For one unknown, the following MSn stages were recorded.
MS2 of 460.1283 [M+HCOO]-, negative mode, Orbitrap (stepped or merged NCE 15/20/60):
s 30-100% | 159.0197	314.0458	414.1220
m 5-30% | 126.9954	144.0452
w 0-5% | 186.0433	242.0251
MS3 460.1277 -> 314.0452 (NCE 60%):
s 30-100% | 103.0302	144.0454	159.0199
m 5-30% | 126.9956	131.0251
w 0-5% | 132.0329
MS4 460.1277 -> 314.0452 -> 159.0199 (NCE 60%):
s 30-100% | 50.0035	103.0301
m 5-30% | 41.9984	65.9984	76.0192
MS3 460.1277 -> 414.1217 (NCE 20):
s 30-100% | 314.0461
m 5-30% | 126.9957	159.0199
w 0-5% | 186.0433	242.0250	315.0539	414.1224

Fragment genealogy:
C22H23ClN3O6- -(CH2O2)-> C21H21ClN3O4-
Molecular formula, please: C21H22ClN3O4
Which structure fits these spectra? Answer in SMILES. CC(Oc1ccccc1Cl)C(=O)Nc1ccc2onc(CN3CCOCC3)c2c1
